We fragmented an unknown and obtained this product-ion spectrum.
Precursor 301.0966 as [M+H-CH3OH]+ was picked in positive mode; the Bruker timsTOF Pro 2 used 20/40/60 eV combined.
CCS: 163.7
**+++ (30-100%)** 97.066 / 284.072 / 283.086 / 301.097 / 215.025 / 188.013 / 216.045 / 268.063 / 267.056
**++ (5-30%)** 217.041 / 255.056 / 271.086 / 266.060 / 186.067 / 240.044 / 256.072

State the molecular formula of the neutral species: C15H16F4N2O2. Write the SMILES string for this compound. COC1(CNc2cc(C(F)(F)F)c(F)cc2C#N)CCOCC1.
